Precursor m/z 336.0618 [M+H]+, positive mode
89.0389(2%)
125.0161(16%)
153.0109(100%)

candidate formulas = C14H13ClF3NO3 (+2.7 ppm), C11H18N3O3PS2 (+5.4 ppm), C7H19Cl2N7S2 (+7.4 ppm), C9H16ClF2N3O4S (+8.1 ppm); 95 CHNOPSFCl formulas within 10 ppm
formula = C14H13ClF3NO3
smiles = Cc1ccc(C(=O)N2CCC(C(=O)O)(C(F)(F)F)C2)c(Cl)c1
instrument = Bruker timsTOF Pro 2
collision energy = 40 eV
